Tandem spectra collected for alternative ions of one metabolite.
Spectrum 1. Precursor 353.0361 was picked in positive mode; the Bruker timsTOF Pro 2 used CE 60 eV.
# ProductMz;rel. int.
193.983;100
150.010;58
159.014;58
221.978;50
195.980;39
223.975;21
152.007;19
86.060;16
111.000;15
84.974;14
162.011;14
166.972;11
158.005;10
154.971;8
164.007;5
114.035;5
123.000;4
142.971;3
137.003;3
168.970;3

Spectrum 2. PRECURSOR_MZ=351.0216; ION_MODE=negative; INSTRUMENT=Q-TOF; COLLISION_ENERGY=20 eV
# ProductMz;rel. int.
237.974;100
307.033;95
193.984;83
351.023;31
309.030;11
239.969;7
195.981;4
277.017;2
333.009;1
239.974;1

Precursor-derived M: 352.0288 from 353.0361 as [M+H]+, 352.0289 from 351.0216 as [M-H]-.
Formula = C15H13ClN2O4S
Fragments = from the [M+H]+ precursor, 221.978 C10H5ClNOS+; 193.983 C9H5ClNS+; 159.014 C9H5NS+; 111.000 C6H4Cl+; 86.060 C4H8NO+
Smiles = O=C(O)C1COCCN1C(=O)c1csc(-c2cccc(Cl)c2)n1
